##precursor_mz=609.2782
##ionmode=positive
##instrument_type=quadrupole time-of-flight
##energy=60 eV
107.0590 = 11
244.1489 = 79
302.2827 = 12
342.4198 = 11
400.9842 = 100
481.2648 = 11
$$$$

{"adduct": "[2M+Na]+", "formula": "C16H23NO2S"}
